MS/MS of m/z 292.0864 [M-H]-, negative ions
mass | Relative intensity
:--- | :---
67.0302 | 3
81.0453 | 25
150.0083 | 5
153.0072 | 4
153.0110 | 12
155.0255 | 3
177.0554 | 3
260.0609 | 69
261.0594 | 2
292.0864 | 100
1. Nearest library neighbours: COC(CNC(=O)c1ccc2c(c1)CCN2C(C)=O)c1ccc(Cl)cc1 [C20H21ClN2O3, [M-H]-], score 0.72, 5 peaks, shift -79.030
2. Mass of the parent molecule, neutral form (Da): 293.0931
3. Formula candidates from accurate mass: C11H17ClFN3O3 (-1.9 ppm), C14H16ClN3O2 (+2.0 ppm), C11H16FNO7 (+8.9 ppm), C15H19NOS2 (+9.8 ppm); 39 CHNOPSFCl formulas within 10 ppm
4. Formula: C14H16ClN3O2
5. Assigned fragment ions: 260.0609 C13H11ClN3O-, 153.0110 C8H6ClO-, 81.0453 C4H5N2-, 67.0302 C3H3N2-
6. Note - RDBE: 8
7. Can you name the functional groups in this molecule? amide, methoxy, benzene ring, imidazole, aryl chloride
8. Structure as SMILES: COC(CNC(=O)c1cncn1C)c1ccc(Cl)cc1
9. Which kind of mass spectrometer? Bruker timsTOF Pro 2
10. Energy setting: stepped 20/40/60 eV
11. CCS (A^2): 170.0
